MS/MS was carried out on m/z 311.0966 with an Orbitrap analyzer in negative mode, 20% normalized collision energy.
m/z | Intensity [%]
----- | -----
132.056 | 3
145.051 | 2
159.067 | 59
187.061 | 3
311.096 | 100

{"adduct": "[M-H]-", "neutral_mass": "312.1045", "precursor_ion": "C16H15N4OS-", "fragments": "187.061 C9H7N4O-, 159.067 C8H7N4-", "formula": "C16H16N4OS", "rdbe": "11", "groups": "alcohol; thioether; benzene ring; pyridine; pyrimidine", "smiles": "CSc1ccc(C(O)CNc2ncnc3ncccc23)cc1"}
